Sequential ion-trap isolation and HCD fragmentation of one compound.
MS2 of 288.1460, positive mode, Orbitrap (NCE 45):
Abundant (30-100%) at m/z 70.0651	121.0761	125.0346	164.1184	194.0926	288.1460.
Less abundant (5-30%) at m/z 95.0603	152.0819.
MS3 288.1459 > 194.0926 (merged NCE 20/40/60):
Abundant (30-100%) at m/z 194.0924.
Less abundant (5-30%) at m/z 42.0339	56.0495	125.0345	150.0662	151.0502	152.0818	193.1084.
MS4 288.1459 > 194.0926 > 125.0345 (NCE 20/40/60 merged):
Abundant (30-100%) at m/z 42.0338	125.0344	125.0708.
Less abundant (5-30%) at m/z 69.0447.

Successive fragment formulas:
C14H18N5O2+ -(C5H6N2)-> C9H12N3O2+ -(C4H7N)-> C5H5N2O2+
{"adduct": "[M+H]+", "formula": "C14H17N5O2", "smiles": "Cn1c(C(=O)N2CCN(c3ccncc3)CC2)c[nH]c1=O"}
